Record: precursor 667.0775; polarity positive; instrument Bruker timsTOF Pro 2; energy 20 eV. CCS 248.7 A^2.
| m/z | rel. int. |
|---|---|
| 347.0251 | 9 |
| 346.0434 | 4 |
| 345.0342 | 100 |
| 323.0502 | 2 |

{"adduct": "[2M+Na]+", "formula": "C14H14N2O3S2", "precursor_ion": "C28H28N4NaO6S4+"}
